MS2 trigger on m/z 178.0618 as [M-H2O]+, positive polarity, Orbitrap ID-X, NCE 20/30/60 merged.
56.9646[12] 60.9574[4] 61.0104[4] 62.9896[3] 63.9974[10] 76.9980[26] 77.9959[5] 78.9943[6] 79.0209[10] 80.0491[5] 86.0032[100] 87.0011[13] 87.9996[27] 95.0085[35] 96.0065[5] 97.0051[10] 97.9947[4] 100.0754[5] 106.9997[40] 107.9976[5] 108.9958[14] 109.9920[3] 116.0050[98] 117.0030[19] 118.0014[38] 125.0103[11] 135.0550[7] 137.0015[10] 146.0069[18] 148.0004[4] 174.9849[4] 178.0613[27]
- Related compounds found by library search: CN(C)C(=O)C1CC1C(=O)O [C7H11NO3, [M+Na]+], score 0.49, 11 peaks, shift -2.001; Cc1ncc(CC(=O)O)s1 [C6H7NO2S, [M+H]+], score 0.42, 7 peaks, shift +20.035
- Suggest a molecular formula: C10H12O4
- Compound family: Organic oxygen compounds > Organooxygen compounds > Carbonyl compounds
- What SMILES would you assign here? COc1cc(C(C)=O)cc(OC)c1O
- Record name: Acetosyringone
- Reported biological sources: Nicotiana tabacum
